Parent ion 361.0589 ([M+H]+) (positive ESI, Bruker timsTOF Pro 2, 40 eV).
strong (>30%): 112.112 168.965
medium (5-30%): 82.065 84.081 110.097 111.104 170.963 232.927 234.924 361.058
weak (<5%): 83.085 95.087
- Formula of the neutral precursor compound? C14H21BrN2O2S
- Structure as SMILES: Cc1c(Br)cccc1S(=O)(=O)NCCC1CCCNC1
- State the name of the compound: 3-bromo-2-methyl-N-[2-(piperidin-3-yl)ethyl]benzene-1-sulfonamide
